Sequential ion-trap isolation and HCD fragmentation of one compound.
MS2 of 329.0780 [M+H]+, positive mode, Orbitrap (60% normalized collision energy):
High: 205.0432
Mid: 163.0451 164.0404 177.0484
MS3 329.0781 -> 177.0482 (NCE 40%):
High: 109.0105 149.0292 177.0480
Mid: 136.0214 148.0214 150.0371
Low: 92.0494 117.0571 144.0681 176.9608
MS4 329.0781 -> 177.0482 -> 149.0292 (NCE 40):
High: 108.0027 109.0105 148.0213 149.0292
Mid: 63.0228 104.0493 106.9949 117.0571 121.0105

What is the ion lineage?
C17H17N2OS2+ -(C8H8OS)-> C9H9N2S+ -(CH2N)-> C8H7NS+
Which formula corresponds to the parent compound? C17H16N2OS2
Canonical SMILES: Cc1ccc(SCC(=O)Nc2ccc3nc(C)sc3c2)cc1
